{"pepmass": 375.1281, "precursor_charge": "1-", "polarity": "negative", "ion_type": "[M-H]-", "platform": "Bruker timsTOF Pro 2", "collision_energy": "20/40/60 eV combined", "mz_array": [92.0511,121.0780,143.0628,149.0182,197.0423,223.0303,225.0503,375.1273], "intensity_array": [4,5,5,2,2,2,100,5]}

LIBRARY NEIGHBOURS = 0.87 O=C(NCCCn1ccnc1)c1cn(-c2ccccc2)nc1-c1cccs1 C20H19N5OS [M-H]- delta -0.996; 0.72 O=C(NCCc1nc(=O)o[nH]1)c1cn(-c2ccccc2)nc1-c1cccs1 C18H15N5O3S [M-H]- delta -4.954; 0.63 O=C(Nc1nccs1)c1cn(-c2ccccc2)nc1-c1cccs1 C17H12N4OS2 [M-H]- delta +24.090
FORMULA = C21H20N4OS
PRECURSOR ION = C21H19N4OS-
FRAGMENTS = 225.0503 C13H9N2S-; 143.0628 C9H7N2-; 121.0780 C7H9N2-; 92.0511 C6H6N-
SMILES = Cc1ccc(CNC(=O)c2cn(-c3ccccc3)nc2-c2cccs2)n1C
